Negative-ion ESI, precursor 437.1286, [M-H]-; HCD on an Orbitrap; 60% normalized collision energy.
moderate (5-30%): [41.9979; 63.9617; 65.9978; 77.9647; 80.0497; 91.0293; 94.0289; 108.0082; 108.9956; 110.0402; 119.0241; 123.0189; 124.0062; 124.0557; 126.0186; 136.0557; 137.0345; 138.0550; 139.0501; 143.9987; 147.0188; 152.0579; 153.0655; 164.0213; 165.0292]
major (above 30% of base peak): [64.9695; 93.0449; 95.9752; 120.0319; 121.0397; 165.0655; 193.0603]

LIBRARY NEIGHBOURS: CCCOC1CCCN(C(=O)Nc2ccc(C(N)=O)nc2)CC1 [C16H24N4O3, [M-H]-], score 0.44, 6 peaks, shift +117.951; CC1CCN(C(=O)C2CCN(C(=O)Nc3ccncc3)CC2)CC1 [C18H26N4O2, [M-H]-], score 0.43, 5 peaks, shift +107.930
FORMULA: C19H23FN4O5S
FRAGMENTS: 121.0397 C6H5N2O-; 120.0319 C6H4N2O-; 93.0449 C5H5N2-
GROUPS: ester; amide; aniline nitrogen; sulfonamide; benzene ring; piperazine; aryl fluoride
SMILES: CCOC(=O)C1=CN(CC(=O)N2CCN(c3ccc(F)cc3)CC2)S(=O)(=O)N=C1C
